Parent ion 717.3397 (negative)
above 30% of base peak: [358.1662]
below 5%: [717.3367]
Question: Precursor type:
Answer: [2M-H]-
Question: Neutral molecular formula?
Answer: C20H25NO5
Question: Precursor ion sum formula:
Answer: C40H49N2O10-
Question: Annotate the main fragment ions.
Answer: 358.1662 C20H24NO5-
Question: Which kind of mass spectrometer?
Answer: Bruker timsTOF Pro 2
Question: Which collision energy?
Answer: 20 eV
Question: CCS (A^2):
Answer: 251.0
